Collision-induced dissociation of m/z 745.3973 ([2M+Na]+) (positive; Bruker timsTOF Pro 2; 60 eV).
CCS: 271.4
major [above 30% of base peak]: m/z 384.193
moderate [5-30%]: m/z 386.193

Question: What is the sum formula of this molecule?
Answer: C16H31N3O4S
Question: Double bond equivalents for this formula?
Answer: 3
